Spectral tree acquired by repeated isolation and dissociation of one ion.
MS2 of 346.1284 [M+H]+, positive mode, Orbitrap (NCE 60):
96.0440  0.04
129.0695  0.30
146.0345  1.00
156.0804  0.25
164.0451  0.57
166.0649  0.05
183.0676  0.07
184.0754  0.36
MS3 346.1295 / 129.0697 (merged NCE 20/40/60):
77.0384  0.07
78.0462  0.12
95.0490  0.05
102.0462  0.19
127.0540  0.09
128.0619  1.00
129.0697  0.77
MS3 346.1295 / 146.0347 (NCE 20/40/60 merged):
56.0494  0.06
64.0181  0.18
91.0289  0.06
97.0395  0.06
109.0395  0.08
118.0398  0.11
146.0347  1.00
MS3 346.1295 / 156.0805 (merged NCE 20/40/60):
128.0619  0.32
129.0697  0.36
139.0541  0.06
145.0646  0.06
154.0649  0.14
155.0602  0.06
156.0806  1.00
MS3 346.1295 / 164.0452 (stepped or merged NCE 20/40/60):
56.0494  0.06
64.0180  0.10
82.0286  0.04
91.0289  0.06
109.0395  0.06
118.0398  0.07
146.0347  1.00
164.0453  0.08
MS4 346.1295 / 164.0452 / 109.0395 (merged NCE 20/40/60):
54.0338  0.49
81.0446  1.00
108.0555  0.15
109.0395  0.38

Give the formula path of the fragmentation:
C19H16N5O2+, minus C12H12N2O gives C7H4N3O+
C19H16N5O2+, minus C8H6N4O2 gives C11H10N+
1. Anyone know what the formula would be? C19H15N5O2
2. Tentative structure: O=C(NCc1cccnc1Oc1ccccc1)c1cnn2cccnc12
3. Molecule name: N-[(2-PHENOXYPYRIDIN-3-YL)METHYL]PYRAZOLO[1,5-A]PYRIMIDINE-3-CARBOXAMIDE
